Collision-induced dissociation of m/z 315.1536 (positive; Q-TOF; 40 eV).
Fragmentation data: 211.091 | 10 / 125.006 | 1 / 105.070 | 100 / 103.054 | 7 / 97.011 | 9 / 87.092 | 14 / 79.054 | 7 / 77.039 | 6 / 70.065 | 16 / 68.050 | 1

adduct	[M+H]+
formula	C18H22N2OS
smiles	CC(c1ccccc1)N1CCC(NC(=O)Cc2cccs2)C1
